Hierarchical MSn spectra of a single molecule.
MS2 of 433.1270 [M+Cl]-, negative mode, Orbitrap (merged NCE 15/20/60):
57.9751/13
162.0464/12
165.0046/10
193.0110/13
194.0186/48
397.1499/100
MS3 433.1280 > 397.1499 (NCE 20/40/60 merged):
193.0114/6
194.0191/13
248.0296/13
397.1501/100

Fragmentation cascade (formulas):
C21H23ClFN4OS- -(ClH)-> C21H22FN4OS-
FORMULA: C21H23FN4OS
SMILES: CC(CCc1ccccc1)NC(=O)C(C)Sc1n[nH]c(-c2ccccc2F)n1
